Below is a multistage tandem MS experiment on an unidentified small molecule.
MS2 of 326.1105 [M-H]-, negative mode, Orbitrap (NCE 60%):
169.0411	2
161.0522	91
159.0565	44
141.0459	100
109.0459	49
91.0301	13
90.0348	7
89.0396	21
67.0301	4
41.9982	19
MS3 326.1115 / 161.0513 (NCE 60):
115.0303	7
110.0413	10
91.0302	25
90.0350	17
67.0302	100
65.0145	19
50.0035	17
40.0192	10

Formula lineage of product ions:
C18H14F2N3O-, minus C9H8FNO gives C9H6FN2-
Question: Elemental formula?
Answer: C18H15F2N3O
Question: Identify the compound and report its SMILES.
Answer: Cc1ccc(F)cc1C(=O)NCc1ccc(-n2ccnc2)c(F)c1
